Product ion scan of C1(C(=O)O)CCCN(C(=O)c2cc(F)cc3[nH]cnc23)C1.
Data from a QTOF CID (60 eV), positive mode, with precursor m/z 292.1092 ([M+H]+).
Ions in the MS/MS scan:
• m/z 81.014; relInt 85
• m/z 108.025; relInt 612
• m/z 135.036; relInt 999
• m/z 153.046; relInt 30
• m/z 163.036; relInt 374
CCS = 164.1
